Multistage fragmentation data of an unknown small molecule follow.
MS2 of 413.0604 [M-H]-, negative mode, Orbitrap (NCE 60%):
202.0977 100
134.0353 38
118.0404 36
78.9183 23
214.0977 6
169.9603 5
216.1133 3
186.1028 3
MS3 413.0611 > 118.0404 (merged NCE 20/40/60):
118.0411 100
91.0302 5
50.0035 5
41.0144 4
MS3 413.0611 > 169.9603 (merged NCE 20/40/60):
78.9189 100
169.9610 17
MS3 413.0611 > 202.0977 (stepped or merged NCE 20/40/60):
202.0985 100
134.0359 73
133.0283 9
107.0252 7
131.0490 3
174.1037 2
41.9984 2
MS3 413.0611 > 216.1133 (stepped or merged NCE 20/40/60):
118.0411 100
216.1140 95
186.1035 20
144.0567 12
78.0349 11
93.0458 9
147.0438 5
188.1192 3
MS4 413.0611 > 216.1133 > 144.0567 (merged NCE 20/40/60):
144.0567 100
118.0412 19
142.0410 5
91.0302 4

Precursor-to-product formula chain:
C19H18BrN4O2- -(C13H14BrNO2)-> C6H4N3-
C19H18BrN4O2- -(C13H13N3O2)-> C6H5BrN-
C19H18BrN4O2- -(C8H6BrNO)-> C11H12N3O-
C19H18BrN4O2- -(C7H4BrNO)-> C12H14N3O- -(C4H8O)-> C8H6N3-
FORMULA	C19H19BrN4O2
SMILES	O=C(Cn1c(=O)n(C2CCCC2)c2ncccc21)Nc1ccc(Br)cc1
NAME	N-(4-BROMOPHENYL)-2-{3-CYCLOPENTYL-2-OXO-1H,2H,3H-IMIDAZO[4,5-B]PYRIDIN-1-YL}ACETAMIDE
